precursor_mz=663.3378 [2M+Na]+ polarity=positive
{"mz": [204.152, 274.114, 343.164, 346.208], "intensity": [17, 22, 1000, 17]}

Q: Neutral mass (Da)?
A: 320.1736
Q: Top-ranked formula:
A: C17H24N2O4
Q: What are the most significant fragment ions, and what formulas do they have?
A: 343.164 C17H24N2NaO4+
Q: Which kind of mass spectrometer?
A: Bruker timsTOF Pro 2
Q: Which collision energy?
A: 60 eV
Q: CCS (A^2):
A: 247.5
